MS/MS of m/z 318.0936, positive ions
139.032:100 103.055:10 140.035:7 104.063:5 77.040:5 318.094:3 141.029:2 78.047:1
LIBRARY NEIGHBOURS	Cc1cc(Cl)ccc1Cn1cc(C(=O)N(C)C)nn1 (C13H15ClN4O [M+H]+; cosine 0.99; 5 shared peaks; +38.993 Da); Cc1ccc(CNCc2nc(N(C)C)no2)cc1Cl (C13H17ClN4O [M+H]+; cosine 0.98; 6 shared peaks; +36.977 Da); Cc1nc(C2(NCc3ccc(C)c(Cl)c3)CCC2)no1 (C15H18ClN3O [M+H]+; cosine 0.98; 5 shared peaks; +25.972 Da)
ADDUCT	[M+H]+
NEUTRAL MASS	317.0852
CANDIDATE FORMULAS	C9H17F2N3O5S (+2.0 ppm), C14H20ClNO3S (+3.4 ppm), C14H14F3NO4 (-3.7 ppm), C13H9F2N7O (+8.4 ppm); 58 CHNOPSFCl formulas within 10 ppm
FORMULA	C14H20ClNO3S
PRECURSOR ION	C14H21ClNO3S+
FRAGMENTS	139.032 C8H8Cl+; 104.063 C8H8+; 103.055 C8H7+; 77.040 C6H5+
RDBE	5
SMILES	Cc1cc(Cl)ccc1CNCC1(O)CCS(=O)(=O)CC1
INSTRUMENT	Bruker timsTOF Pro 2
COLLISION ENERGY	stepped 20/40/60 eV
CCS	179.1
